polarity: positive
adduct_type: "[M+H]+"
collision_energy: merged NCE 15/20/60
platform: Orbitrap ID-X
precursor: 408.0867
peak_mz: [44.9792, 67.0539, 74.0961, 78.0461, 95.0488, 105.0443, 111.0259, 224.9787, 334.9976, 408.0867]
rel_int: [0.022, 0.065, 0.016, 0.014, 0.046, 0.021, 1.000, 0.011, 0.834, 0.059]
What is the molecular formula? C18H21N3O2S3
Compound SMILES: CCN(CC)C(=O)CSc1nc2ccsc2c(=O)n1CCc1cccs1
